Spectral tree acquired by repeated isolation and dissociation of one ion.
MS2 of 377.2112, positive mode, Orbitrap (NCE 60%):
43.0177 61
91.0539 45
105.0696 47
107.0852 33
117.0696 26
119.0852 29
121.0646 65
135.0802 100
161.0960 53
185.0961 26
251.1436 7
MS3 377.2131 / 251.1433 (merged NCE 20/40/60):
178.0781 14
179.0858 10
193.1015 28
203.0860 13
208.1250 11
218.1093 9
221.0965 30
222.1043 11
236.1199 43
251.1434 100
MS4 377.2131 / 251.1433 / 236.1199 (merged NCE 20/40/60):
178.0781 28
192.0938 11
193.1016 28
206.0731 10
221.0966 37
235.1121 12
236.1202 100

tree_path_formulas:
C22H30FO4+, minus C4H11FO3 gives C18H19O+, minus CH3 gives C17H16O+
1. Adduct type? [M+H]+
2. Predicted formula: C22H29FO4
3. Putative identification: fluorometholone
4. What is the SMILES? CC(=O)C1(O)CCC2C3CC(C)C4=CC(=O)C=CC4(C)C3(F)C(O)CC21C
